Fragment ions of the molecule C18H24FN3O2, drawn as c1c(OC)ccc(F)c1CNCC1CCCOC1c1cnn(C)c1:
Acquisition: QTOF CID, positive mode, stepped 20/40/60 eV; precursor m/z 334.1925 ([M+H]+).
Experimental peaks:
peak_mz, Abundance, label
83.029, 4, C5H4F+
91.054, 4, C7H7+
94.065, 3, C6H8N+
95.060, 10, C5H7N2+
96.037, 4, C6H5F+
109.045, 19, C7H6F+
121.076, 6, C7H9N2+
139.056, 99, C8H8FO+
149.108, 3, C9H13N2+
167.119, 100, 
168.083, 36, C9H11FNO+
334.194, 2, C18H25FN3O2+
